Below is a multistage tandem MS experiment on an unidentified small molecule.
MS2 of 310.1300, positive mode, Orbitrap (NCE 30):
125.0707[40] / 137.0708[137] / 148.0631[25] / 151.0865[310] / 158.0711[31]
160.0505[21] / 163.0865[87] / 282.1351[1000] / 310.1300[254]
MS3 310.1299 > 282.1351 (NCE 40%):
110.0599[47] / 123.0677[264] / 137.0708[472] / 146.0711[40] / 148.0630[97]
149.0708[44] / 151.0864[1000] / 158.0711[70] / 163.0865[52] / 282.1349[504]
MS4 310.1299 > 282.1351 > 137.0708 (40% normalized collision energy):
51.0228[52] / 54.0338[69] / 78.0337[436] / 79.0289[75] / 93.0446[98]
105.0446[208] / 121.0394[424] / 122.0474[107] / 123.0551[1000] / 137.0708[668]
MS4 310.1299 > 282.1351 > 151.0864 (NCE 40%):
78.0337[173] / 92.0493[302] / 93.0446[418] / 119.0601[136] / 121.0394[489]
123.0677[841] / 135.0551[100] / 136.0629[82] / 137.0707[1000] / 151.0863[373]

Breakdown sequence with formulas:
C16H16N5O2+ -(CO)-> C15H16N5O+ -(C8H7N3)-> C7H9N2O+
C16H16N5O2+ -(CO)-> C15H16N5O+ -(C7H5N3)-> C8H11N2O+
1. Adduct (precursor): [M+H]+
2. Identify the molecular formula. C16H15N5O2
3. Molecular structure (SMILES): c1nc(N2CCN(c3ccnc(OC)c3)C(=O)C2)ccc1C#N
4. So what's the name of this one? 6-[4-(2-Methoxypyridin-4-yl)-3-oxopiperazin-1-yl]pyridine-3-carbonitrile
